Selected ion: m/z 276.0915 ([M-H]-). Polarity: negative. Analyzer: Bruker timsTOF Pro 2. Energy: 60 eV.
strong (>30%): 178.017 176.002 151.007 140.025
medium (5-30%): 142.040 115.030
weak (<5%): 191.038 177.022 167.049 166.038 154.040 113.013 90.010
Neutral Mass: 277.0982
Precursor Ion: C14H15ClN3O-
Fragments: 178.017 C8H5ClN3-, 176.002 C8H3ClN3-, 140.025 C8H2N3-
Formula: C14H16ClN3O
Rdbe: 8
Groups: aniline nitrogen, benzene ring, pyrimidine, aryl chloride
Smiles: c1cc2c(NC3CCCOCC3)ncnc2cc1Cl
